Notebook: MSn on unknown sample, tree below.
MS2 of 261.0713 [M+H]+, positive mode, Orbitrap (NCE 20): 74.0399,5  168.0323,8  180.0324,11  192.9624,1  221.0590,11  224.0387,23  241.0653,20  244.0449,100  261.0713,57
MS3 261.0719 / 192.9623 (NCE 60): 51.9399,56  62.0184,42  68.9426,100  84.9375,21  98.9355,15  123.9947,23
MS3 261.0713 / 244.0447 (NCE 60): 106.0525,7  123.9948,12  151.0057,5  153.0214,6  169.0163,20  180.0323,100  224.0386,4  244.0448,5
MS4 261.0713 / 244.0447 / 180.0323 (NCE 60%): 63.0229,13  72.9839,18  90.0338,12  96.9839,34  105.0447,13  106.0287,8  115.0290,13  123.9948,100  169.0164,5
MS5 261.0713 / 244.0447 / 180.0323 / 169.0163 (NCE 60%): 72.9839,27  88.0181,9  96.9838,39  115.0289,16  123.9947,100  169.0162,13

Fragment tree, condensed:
C10H12ClF2N4+, minus H3N gives C10H9ClF2N3+, minus C2H2F2 gives C8H7ClN3+
Q: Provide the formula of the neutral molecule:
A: C10H11ClF2N4
Q: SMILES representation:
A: Cc1nc(NCC(F)(F)CN)c(Cl)cc1C#N
